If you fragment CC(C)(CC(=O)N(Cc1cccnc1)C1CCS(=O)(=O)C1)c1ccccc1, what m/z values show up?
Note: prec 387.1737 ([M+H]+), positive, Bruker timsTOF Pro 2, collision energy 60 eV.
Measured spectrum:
strong (>30%): 91.0547 119.0860 [C9H11+] 92.0509 [C6H6N+]. medium (5-30%): 94.0655 [C6H8N+] 106.0657. weak (<5%): 133.0764 [C8H9N2+] 107.0609 [C6H7N2+] 79.0548 [C6H7+] 135.0922 [C8H11N2+] 161.1081 [C10H13N2+] 65.0395 [C5H5+] 118.0654 [C8H8N+].
Ion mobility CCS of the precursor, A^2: 190.4
